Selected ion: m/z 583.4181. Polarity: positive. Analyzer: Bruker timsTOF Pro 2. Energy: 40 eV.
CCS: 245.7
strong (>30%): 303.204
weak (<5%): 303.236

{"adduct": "[2M+Na]+", "formula": "C16H28N2O2", "precursor_ion": "C32H56N4NaO4+"}
